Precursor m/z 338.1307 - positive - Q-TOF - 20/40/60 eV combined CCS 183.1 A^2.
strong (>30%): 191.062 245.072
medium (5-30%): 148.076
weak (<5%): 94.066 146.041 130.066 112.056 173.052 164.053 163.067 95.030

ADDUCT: [M+H]+
NEUTRAL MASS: 337.1227
PRECURSOR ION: C19H17FN3O2+
FRAGMENTS: 245.072 C13H10FN2O2+; 191.062 C10H8FN2O+
FORMULA: C19H16FN3O2
RDBE: 13
GROUPS: amide, benzene ring, aryl fluoride
SMILES: O=C(CCn1nc(-c2ccc(F)cc2)ccc1=O)Nc1ccccc1
